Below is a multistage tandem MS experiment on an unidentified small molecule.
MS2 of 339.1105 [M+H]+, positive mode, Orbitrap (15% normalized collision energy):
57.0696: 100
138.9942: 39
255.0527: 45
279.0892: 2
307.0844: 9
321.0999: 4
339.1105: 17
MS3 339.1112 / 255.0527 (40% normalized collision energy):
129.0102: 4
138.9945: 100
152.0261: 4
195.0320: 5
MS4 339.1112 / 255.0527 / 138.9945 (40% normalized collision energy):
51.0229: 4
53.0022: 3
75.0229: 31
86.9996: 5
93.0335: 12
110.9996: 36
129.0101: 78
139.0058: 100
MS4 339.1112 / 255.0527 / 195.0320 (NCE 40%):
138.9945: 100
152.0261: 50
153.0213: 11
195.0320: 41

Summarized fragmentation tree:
C16H20ClN2O4+, minus C5H8O gives C11H12ClN2O3+, minus C4H8N2O2 gives C7H4ClO+
C16H20ClN2O4+, minus C5H8O gives C11H12ClN2O3+, minus C2H4O2 gives C9H8ClN2O+
1. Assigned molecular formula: C16H19ClN2O4
2. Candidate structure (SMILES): CC(C)(C)C1(O)CC(C(=O)OC)=NN1C(=O)c1cccc(Cl)c1
